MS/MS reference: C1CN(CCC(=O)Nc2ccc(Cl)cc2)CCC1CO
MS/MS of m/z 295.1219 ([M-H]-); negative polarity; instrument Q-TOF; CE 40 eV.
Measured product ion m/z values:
126.012	100 <C6H5ClN->
166.006	4 <C8H5ClNO->
180.023	6 <C9H7ClNO->
CCS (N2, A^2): 176.1
